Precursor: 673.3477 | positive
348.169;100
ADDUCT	[2M+Na]+
NEUTRAL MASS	325.1790
FORMULA	C19H23N3O2
FRAGMENTS	348.169 C19H23N3NaO2+
INSTRUMENT	Bruker timsTOF Pro 2
COLLISION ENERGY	20 eV
CCS	254.8
